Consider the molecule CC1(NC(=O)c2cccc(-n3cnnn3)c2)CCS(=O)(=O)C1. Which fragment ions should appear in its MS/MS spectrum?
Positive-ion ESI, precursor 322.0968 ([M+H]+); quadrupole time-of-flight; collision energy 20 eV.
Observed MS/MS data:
m/z (Th)           relative abundance Ion
========================================================
117.045            0.054
119.061            0.421
130.029            0.034
133.032            0.105              C5H9O2S+
145.040            1.000
279.080            0.061
322.098            0.548              C13H16N5O3S+
Collision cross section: 174.9
